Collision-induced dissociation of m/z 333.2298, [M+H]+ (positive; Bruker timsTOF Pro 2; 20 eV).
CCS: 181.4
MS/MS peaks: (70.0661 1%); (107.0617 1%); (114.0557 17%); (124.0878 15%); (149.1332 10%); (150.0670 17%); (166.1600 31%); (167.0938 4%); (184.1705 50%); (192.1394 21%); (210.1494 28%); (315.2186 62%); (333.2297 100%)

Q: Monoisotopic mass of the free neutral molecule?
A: 332.2212
Q: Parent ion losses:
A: H2O (water) to 315.2186
Q: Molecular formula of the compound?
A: C18H28N4O2
Q: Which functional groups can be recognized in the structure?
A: alcohol; urea; pyrrolidine
Q: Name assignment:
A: 2-(2-hydroxy-5-methylcyclohexyl)-N-[2-(pyrazin-2-yl)ethyl]pyrrolidine-1-carboxamide
Q: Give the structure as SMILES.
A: CC1CCC(O)C(C2CCCN2C(=O)NCCc2cnccn2)C1
